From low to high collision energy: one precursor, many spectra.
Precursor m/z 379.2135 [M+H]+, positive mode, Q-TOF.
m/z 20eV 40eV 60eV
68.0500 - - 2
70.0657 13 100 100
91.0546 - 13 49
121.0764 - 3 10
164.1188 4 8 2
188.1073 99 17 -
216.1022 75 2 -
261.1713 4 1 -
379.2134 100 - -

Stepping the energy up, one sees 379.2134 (C22H27N4O2+) lose its lead to 70.0657 (C4H8N+).
Q: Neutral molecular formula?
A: C22H26N4O2
Q: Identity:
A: 2-phenyl-1-{2-[4-(pyridin-2-yl)piperazine-1-carbonyl]pyrrolidin-1-yl}ethan-1-one
Q: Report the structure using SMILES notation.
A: O=C(C1CCCN1C(=O)Cc1ccccc1)N1CCN(c2ccccn2)CC1
